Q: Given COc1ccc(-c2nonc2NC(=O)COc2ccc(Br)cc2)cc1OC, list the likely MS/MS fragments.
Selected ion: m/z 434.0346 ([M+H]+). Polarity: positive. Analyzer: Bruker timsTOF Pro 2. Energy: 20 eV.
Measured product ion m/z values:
163.064 17,
163.077 4,
180.066 8,
184.960 6,
203.069 4,
205.085 3,
207.078 3,
222.089 4,
233.093 100,
404.037 10,
434.036 7
Ion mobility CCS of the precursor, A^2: 191.0
